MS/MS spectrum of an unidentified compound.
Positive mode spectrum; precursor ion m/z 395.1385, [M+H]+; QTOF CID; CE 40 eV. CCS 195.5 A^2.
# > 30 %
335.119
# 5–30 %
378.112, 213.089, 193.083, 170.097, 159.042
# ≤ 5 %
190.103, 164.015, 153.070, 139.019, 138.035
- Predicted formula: C20H18F4N2O2
- Resolved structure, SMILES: NC(=O)c1cc(NC(=O)C2(c3cccc(C(F)(F)F)c3)CCCC2)ccc1F
- What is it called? 2-fluoro-5-{1-[3-(trifluoromethyl)phenyl]cyclopentaneamido}benzamide
